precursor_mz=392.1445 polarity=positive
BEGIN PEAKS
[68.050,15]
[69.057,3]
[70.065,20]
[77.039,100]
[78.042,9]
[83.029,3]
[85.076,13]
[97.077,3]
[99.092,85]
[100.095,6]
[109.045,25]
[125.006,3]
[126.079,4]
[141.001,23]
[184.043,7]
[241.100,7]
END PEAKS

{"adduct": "[M+H]+", "neutral_mass": "391.1366", "formula": "C19H22FN3O3S", "fragments": "109.045 C7H6F+; 99.092 C5H11N2+; 77.039 C6H5+; 70.065 C4H8N+; 68.050 C4H6N+", "rdbe": "10", "smiles": "O=C(NCc1cccc(F)c1)N1CCCN(S(=O)(=O)c2ccccc2)CC1", "instrument": "Bruker timsTOF Pro 2", "collision_energy": "60 eV", "ccs": "186.4"}
